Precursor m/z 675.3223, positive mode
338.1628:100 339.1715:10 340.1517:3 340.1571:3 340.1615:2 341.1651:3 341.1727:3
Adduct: [2M+H]+
Formula: C15H23N5O2S
Instrument: Bruker timsTOF Pro 2
Collision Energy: 20 eV
Ccs: 261.0
